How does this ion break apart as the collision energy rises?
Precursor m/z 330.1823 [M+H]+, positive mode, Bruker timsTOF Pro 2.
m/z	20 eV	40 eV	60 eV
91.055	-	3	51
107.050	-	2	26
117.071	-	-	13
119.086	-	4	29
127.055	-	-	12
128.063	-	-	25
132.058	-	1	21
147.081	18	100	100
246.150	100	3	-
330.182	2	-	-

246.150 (C15H20NO2+) is most intense at low collision energy but is overtaken by 147.081 (C10H11O+) at high collision energy.
Question: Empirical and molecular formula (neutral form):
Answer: C18H23N3O3
Question: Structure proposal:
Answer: Cc1noc(C2C(C)OCCN2CCc2ccc3c(c2)CCO3)n1
